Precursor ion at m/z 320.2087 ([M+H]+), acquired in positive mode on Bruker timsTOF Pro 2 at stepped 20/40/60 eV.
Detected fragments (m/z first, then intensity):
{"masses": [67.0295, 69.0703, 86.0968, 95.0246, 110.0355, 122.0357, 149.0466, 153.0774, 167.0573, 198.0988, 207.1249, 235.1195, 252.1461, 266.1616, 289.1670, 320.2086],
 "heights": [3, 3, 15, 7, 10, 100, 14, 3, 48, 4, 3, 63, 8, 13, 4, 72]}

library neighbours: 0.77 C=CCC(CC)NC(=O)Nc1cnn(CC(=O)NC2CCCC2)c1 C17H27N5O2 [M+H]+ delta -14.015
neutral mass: 319.2008
formula: C16H25N5O2
groups: amide; urea; pyrazole
smiles: CN(C(=O)Nc1cnn(CC(=O)NC2CCCC2)c1)C1CCC1
